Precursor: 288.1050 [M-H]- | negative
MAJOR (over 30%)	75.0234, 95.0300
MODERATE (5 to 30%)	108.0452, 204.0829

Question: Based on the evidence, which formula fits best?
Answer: C16H16FNO3
Question: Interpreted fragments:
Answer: 204.0829 C12H11FNO-; 108.0452 C6H6NO-; 95.0300 C6H4F-; 75.0234 C6H3-
Question: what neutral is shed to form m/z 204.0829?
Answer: C4H4O2
Question: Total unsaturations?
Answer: 9
Question: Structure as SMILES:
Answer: O=C(O)C12CC(C(=O)NC3CC3c3cccc(F)c3)(C1)C2
Question: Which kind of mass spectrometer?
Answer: Bruker timsTOF Pro 2
Question: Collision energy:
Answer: 60 eV
Question: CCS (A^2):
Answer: 185.4
